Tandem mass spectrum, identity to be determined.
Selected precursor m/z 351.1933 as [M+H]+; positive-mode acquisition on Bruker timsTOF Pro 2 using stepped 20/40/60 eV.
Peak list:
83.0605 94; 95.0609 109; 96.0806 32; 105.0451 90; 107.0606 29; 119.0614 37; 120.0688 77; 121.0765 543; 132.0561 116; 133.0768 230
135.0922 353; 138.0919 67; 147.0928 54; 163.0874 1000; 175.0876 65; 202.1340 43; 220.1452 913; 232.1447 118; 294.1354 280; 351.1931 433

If [M+H]+ is correct, the neutral compound is 351.1933 - 1.0073 = 350.1860 Da.
Entry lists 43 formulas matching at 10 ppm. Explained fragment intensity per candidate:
C19H22N6O +1.5 ppm, 100%
C16H23FN6O2 -1.8 ppm, 93%
C17H27N4O2P -3.3 ppm, 93%
C18H26N2O5 +5.3 ppm, 93%
Result: C19H22N6O explains the most MS/MS signal at +1.5 ppm, RDBE 12.
Reading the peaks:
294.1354 C16H16N5O+, loss of C3H7N
220.1452 C12H18N3O+, loss of C7H5N3
163.0874 C9H11N2O+, loss of C10H12N4
135.0922 C8H11N2+, loss of C11H12N4O
121.0765 C7H9N2+, loss of C12H14N4O
These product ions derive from Cn1ccnc1C1C(CNc2cccnc2C#N)CCC(=O)N1C1CC1, molecular formula C19H22N6O.
